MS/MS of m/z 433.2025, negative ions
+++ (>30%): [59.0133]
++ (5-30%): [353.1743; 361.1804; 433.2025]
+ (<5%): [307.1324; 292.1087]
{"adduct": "[M-H]-", "neutral_mass": "434.2105", "formula": "C24H31FO6", "fragments": "361.1804 C24H25O3-, 353.1743 C22H25O4-, 59.0133 C2H3O2-", "diagnostic_ions": "59.0133 = acetate or sugar cross-ring ion", "groups": "ester, ketone, alcohol, steroid-type tetracycle", "smiles": "CC(=O)OCC(=O)C1(O)C(C)CC2C3CCC4=CC(=O)C=CC4(C)C3(F)C(O)CC21C", "name": "Dexamethasone acetate", "instrument": "Orbitrap ID-X, MSn scans merged into one pseudo-MS2", "collision_energy": "stepped or merged NCE 15/20/40/60"}
